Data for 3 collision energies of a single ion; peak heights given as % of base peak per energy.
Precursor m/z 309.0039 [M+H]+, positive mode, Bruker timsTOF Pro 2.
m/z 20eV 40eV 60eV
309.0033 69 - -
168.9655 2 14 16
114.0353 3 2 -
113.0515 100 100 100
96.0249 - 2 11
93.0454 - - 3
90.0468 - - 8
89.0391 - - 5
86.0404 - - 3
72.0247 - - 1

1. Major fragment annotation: 113.0515 C5H6FN2+, 96.0249 C5H3FN+
2. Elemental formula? C13H10BrFN2O
3. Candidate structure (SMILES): O=C(Cc1cccc(Br)c1)Nc1ccncc1F
